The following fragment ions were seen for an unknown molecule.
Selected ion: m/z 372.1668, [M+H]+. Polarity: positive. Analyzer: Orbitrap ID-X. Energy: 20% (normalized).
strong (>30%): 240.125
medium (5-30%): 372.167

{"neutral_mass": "371.1594", "precursor_ion": "C18H22N5O4+", "fragments": "240.125 C13H14N5+", "neutral_losses": "C5H8O4 (an anhydropentose) to 240.125", "formula": "C18H21N5O4", "rdbe": "11", "groups": "alcohol; benzene ring; imidazole; pyrimidine", "smiles": "OCC1OC(n2cnc3c(NCCc4ccccc4)ncnc32)C(O)C1O"}
